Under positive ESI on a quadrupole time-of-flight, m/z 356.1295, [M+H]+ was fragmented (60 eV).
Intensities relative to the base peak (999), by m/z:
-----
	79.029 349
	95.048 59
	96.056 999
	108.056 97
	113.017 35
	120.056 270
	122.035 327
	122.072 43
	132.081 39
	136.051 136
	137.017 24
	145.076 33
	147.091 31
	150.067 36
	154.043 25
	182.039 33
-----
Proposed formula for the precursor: C16H18N7OS+. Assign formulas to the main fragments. 136.051 C6H6N3O+, 122.035 C5H4N3O+, 120.056 C6H6N3+, 96.056 C4H6N3+, 79.029 C4H3N2+. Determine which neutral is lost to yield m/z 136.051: C10H12N4S. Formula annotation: C16H17N7OS. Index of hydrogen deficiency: 12. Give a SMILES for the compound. Cc1ccc(-n2nnnc2SC(C)C(=O)Nc2ncccn2)c(C)c1. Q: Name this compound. 2-{[1-(2,4-dimethylphenyl)-1H-1,2,3,4-tetrazol-5-yl]sulfanyl}-N-(pyrimidin-2-yl)propanamide.
